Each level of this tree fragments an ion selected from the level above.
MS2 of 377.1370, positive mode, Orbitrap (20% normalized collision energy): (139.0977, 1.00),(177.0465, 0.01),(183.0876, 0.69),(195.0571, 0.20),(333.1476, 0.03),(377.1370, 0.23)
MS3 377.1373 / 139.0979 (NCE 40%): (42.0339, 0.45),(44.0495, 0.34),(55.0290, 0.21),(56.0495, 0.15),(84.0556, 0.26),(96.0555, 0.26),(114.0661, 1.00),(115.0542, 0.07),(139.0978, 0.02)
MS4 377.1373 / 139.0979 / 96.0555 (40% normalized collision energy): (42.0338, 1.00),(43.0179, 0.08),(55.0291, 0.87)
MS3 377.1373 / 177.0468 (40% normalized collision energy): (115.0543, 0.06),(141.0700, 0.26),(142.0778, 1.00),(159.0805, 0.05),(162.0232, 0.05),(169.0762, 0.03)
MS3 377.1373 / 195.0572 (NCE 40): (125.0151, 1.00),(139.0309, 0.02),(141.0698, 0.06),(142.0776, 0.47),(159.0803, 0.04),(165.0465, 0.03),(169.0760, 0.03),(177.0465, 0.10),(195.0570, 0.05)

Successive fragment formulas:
C18H22ClN4O3+, minus C12H11ClO3 gives C6H11N4+, minus C2H5N gives C4H6N3+
C18H22ClN4O3+, minus C7H12N4O3 gives C11H10Cl+
C18H22ClN4O3+, minus C7H10N4O2 gives C11H12ClO+
adduct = [M+H]+
formula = C18H21ClN4O3
smiles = c12nnc(C)n1CC(C(=O)O)N(C(=O)CC(C)Cc1ccc(Cl)cc1)C2
name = 7-[4-(4-chlorophenyl)-3-methylbutanoyl]-3-methyl-5H,6H,7H,8H-[1,2,4]triazolo[4,3-a]pyrazine-6-carboxylic acid
